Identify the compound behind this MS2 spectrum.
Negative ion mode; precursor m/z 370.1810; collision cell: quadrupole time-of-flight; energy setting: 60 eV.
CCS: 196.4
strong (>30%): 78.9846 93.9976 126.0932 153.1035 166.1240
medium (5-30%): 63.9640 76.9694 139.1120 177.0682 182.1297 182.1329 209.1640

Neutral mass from [M-H]-: 370.1810 + 1.0073 = 371.1883 Da.
10 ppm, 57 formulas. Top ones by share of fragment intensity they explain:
C10H29N9O2S2 -0.8 ppm, 95%
C17H29N3O4S +1.1 ppm, 95%
C14H30FN3O5S -2.0 ppm, 95%
C12H30ClN7O2S +3.4 ppm, 95%
C11H30N7O3PS +3.9 ppm, 95%
Fragments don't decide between C17H29N3O4S and C10H29N9O2S2 here. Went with C17H29N3O4S (+1.1 ppm, RDBE 5).
Working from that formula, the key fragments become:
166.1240 C10H16NO-, loss of C7H12N2O3S
153.1035 C8H13N2O-, loss of C9H15NO3S
126.0932 C7H12NO-, loss of C10H16N2O3S
93.9976 CH4NO2S-, loss of C16H24N2O2
78.9846 CH3O2S-, loss of C16H25N3O2
Portions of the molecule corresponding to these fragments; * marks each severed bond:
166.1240 *C1CN(C(=O)C2CCCCC2)C1
126.0932 *N(*)C(=O)C1CCCCC1
93.9976 *N(*)S(C)(=O)=O
78.9846 *S(C)(=O)=O
Pretty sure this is CS(=O)(=O)N1CCC(CNC(=O)C2CN(C(=O)C3CCCCC3)C2)C1 - formula checks out as C17H29N3O4S.
Remember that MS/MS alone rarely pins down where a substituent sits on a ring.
